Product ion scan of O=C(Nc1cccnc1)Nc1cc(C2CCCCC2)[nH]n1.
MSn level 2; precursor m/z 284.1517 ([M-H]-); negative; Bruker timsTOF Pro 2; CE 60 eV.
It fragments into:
190.0993 999
147.0434 363
164.1193 361
93.0459 242
188.0825 218
121.0278 211
160.0517 190
134.0363 166
122.0356 130
162.1028 71
134.0711 30
121.0637 27
